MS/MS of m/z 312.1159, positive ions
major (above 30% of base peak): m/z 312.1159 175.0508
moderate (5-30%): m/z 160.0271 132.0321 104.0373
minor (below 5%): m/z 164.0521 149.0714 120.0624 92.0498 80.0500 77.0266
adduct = [M+H]+
neutral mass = 311.1081
candidate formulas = C14H15F2N3O3 (+1.5 ppm), C9H19ClFN7S (-2.9 ppm), C9H16ClF2N7O (+4.3 ppm), C14H18ClF4N (+7.2 ppm); 38 CHNOPSFCl formulas within 10 ppm
formula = C14H15F2N3O3
smiles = c1cc(OC)c2c(C(=O)N3CC(O)CC(F)(F)C3)cnn2c1
instrument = Bruker timsTOF Pro 2
collision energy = stepped 20/40/60 eV
ccs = 164.0
